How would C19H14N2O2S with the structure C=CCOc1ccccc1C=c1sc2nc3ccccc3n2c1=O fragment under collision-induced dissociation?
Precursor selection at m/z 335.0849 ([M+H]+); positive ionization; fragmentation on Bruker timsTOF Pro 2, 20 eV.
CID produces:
mz=145.0292 y=9
mz=157.0653 y=2
mz=266.0514 y=100
mz=294.0466 y=29
mz=335.0860 y=75
